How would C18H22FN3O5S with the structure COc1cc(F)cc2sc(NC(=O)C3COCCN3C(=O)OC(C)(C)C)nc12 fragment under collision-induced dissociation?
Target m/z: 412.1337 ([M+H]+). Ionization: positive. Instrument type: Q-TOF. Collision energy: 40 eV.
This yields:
86.061 26
130.051 2
184.010 4
199.034 100
